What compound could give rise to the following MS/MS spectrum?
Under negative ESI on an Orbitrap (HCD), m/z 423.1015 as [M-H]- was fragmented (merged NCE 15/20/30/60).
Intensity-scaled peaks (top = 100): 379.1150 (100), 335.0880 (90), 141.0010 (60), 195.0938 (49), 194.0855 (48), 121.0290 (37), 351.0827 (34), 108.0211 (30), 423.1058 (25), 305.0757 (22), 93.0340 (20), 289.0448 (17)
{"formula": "C19H21FN2O6S", "groups": "carboxylic acid; aniline nitrogen; sulfonamide; benzene ring; morpholine; aryl fluoride", "smiles": "CCOc1ccc(S(=O)(=O)Nc2cc(F)cc(N3CCOCC3)c2)cc1C(=O)O"}
